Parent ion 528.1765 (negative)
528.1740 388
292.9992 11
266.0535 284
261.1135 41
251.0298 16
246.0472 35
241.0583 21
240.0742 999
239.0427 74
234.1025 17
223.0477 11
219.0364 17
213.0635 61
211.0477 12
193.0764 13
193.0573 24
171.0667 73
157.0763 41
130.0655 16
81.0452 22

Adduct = [M-H]-
Candidate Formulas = C28H22F3N7O (0.0 ppm), C23H28FN9OS2 (-0.9 ppm), C27H35ClF3NS2 (-2.6 ppm), C18H32FN5O10S (-3.1 ppm), C24H30ClF6NO3 (+3.7 ppm); 210 CHNOPSFCl formulas within 5 ppm
Formula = C28H22F3N7O
Fragments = 261.1135 C16H13N4-, 240.0742 C11H9F3N3-, 213.0635 C10H8F3N2-
Class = Anilides
Smiles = Cc1cn(-c2cc(NC(=O)c3ccc(C)c(Nc4nccc(-c5cccnc5)n4)c3)cc(C(F)(F)F)c2)cn1
Name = Nilotinib
Instrument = Orbitrap ID-X
Collision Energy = stepped or merged NCE 20/60
